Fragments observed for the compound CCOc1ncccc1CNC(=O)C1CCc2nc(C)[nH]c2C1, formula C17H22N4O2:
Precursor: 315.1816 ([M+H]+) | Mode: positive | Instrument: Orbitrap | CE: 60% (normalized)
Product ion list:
(67.0541, 8) = C5H7+, (80.0494, 25) = C5H6N+, (92.0494, 3) = C6H6N+, (94.0650, 32) = C6H8N+, (96.0443, 4) = C5H6NO+, (108.0443, 100) = C6H6NO+, (110.0600, 36) = C6H8NO+, (133.0761, 5) = C8H9N2+, (135.0917, 60) = C8H11N2+, (136.0757, 30) = C8H10NO+, (163.0867, 9) = C9H11N2O+, (163.1231, 3) = C10H15N2+
